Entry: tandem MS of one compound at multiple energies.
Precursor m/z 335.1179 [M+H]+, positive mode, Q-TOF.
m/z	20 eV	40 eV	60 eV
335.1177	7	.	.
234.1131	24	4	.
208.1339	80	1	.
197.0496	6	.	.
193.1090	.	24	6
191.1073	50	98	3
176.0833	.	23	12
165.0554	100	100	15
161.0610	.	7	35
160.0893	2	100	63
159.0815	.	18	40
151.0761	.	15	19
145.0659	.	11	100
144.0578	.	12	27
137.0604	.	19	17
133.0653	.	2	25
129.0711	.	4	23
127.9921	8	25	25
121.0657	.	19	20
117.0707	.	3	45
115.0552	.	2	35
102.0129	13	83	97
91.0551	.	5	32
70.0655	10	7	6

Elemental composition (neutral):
C15H18N4O3S
Identify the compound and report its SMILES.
COc1ccc(C2CCCN2C(=O)Nc2nncs2)cc1OC
